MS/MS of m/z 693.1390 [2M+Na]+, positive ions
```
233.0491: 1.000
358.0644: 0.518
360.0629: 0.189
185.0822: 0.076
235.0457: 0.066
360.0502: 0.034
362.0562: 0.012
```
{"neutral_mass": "335.0747", "formula": "C17H18ClNO2S", "instrument": "Bruker timsTOF Pro 2", "collision_energy": "40 eV", "ccs": "255.0"}
